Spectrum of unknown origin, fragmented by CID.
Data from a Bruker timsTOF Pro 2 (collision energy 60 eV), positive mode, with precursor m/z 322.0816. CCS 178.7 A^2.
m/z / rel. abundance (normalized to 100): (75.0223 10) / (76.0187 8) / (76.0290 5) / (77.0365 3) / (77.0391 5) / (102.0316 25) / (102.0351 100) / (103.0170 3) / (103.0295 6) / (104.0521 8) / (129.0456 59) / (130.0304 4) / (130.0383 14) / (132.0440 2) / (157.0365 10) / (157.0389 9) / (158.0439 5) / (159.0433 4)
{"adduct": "[M+H]+", "formula": "C17H11N3O4", "smiles": "c1cc(OCC(=O)Nc2cccc3c2C(=O)NC3=O)ccc1C#N"}
